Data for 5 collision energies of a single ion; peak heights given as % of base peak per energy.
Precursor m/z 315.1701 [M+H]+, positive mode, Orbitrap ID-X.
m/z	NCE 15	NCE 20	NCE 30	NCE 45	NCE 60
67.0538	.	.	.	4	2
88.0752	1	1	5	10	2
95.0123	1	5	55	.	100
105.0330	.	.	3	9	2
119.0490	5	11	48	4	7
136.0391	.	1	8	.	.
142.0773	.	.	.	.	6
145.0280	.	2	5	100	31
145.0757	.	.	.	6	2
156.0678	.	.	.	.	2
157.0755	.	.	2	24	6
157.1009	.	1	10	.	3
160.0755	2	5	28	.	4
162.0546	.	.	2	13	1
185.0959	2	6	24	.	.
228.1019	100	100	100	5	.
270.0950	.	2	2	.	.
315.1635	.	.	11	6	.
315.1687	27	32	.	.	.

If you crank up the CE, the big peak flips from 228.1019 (C14H14NO2+) to 95.0123 (C5H3O2+).
What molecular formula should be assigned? C18H22N2O3. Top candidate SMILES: Cc1ccc(C(CNC(=O)c2ccco2)N2CCOCC2)cc1.
